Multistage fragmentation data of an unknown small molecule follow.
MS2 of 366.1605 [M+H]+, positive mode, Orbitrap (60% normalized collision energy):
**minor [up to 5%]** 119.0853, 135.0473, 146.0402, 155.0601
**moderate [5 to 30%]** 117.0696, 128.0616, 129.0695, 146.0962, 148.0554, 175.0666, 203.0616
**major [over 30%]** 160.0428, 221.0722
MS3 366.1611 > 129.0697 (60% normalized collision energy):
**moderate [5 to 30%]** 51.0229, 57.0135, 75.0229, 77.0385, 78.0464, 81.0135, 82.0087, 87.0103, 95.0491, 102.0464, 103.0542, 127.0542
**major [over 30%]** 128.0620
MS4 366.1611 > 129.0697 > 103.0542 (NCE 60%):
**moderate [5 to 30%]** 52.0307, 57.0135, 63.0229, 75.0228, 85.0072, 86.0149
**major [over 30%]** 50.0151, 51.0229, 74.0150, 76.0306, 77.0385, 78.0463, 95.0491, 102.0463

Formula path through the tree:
C21H21FN3O2+ -(C11H12FN3O2)-> C10H9+ -(C2H2)-> C8H7+
1. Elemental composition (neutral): C21H20FN3O2
2. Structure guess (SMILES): Cc1cc(F)ccc1-n1ccc(C(=O)N2CCc3ccccc3C2CO)n1
